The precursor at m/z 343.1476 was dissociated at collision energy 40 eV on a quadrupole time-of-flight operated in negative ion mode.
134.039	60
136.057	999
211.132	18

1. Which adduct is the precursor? [M+HCOO]-
2. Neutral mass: 298.1493
3. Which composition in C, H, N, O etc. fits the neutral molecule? C15H20F2N2O2
4. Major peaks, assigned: 136.057 C8H7FN-, 134.039 C8H5FN-
5. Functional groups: alcohol, urea, benzene ring
6. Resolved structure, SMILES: c1(CNC(=O)NCC2CCC(O)C2)ccc(C(F)F)cc1
